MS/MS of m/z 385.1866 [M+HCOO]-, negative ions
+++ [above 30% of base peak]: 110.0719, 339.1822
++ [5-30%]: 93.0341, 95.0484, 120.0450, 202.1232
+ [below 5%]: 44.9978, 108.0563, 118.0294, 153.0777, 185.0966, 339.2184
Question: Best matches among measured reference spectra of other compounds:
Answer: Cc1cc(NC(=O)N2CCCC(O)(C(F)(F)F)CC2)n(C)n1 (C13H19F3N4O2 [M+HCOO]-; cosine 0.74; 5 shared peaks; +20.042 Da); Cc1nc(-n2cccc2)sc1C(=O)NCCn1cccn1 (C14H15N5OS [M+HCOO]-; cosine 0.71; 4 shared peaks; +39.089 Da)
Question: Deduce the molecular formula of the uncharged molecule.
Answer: C19H24N4O2
Question: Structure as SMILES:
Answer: Cc1cc(NC(=O)NC2CC3(CCCC3)Oc3ccccc32)n(C)n1
Question: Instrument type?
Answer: Orbitrap ID-X
Question: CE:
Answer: stepped or merged NCE 15/20/60
